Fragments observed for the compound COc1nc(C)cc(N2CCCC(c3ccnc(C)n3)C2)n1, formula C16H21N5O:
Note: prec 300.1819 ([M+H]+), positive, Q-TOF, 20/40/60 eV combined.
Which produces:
**Large [> 30 %]** 300.183 [C16H22N5O+]
**Medium [5–30 %]** 123.056 [C6H7N2O+] 132.068 [C8H8N2+] 135.092 [C8H11N2+] 145.076 [C9H9N2+] 146.084 [C9H10N2+] 161.108 [C10H13N2+]
**Small [≤ 5 %]** 120.081 [C8H10N+] 133.077 [C8H9N2+] 140.082 [C6H10N3O+] 149.108 [C9H13N2+] 152.082 [C7H10N3O+] 166.098 [C8H12N3O+]
CCS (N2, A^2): 168.9
